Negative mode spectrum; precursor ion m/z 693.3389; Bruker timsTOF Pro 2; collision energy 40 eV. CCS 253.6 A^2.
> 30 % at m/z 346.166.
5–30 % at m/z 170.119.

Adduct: [2M-H]-
Formula: C19H25NO5
Groups: carboxylic acid; amide; benzene ring; piperidine
Smiles: CC(C)(C(=O)O)C1CCCN(C(=O)Cc2ccc3c(c2)OCCO3)C1
